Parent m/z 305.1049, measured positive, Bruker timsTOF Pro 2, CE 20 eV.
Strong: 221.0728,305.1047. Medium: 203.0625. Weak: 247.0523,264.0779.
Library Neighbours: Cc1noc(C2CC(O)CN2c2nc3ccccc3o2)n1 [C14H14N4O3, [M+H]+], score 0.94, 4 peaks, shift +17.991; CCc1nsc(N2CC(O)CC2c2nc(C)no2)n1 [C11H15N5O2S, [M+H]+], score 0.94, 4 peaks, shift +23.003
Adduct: [M+H]+
Formula: C14H13FN4O3
Smiles: Cc1noc(C2CC(O)CN2c2nc3cc(F)ccc3o2)n1
